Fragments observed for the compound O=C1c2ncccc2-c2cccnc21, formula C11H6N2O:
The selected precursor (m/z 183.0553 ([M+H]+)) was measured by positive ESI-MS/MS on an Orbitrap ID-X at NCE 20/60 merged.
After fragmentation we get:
(95.0491 3) (96.0444 8) (119.0491 3) (128.0495 19) (129.0447 5) (155.0604 35) (183.0555 100)
